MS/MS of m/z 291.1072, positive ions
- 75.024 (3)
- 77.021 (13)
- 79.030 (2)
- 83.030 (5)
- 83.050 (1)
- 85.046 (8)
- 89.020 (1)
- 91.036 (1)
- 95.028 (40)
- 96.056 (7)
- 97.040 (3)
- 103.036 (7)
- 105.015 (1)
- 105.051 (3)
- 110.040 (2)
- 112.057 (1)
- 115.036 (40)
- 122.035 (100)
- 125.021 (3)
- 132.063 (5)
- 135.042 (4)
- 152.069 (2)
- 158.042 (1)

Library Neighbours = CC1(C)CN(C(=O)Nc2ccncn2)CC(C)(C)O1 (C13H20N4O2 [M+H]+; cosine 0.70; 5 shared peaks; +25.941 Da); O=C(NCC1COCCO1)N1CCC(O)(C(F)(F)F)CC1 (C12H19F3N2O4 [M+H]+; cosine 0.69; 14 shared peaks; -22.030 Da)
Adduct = [M+H]+
Formula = C11H13F3N4O2
Fragments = 135.042 C6H6F3+, 132.063 C6H8F2N+, 115.036 C3H6F3O+, 103.036 C5H5F2+, 77.021 C3H3F2+
Smiles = O=C(Nc1ccncn1)N1CCC(O)(C(F)(F)F)CC1
Instrument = Bruker timsTOF Pro 2
Collision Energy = 60 eV
Ccs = 165.7
